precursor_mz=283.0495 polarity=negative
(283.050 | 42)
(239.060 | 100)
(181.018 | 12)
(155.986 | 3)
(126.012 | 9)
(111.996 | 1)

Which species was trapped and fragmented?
[M-H]-
Neutral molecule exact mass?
284.0564
Formula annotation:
C12H13ClN2O4
Note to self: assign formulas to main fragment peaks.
239.060 C11H12ClN2O2-; 181.018 C8H6ClN2O-
Mass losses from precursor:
CO2 (carbon dioxide) to 239.060
Identify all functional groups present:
carboxylic acid; amide; pyridine; morpholine; aryl chloride
What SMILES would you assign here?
O=C(O)CC1COCCN1C(=O)c1ccc(Cl)cn1
Instrument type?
Bruker timsTOF Pro 2
Energy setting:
20 eV
Collision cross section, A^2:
163.8
